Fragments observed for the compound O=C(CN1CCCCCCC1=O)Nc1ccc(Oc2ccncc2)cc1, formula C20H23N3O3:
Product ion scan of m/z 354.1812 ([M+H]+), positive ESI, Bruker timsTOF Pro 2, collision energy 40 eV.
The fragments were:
213.0660 [0.07] C12H9N2O2+
187.0869 [0.17] C11H11N2O+
168.1022 [0.10] C9H14NO2+
140.1075 [1.00] C8H14NO+
112.1124 [0.57] C7H14N+
96.0811 [0.05] C6H10N+
CCS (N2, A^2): 199.0
